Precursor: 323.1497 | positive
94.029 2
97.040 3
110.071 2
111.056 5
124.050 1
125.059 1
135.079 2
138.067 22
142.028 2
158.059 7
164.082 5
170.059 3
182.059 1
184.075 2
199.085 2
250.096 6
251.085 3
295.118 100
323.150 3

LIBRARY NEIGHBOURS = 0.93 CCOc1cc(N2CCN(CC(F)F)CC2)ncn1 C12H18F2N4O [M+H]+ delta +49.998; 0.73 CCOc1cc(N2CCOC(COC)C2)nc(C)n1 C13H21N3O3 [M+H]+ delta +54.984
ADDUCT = [M+H]+
CANDIDATE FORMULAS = C18H18N4O2 (-1.7 ppm), C13H18F4N4O (+2.3 ppm), C11H15FN10O (+3.1 ppm); 37 CHNOPSFCl formulas within 10 ppm
FORMULA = C13H18F4N4O
FRAGMENTS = 295.118 C11H15F4N4O+; 158.059 C5H8F4N+; 138.067 C6H8N3O+
NEUTRAL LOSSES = C2H4 (ethylene) to 295.118
SMILES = CCOc1cc(N2CCN(CC(F)(F)C(F)F)CC2)ncn1
NAME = 4-ethoxy-6-[4-(2,2,3,3-tetrafluoropropyl)piperazin-1-yl]pyrimidine
INSTRUMENT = Bruker timsTOF Pro 2
COLLISION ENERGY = 40 eV
CCS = 172.4
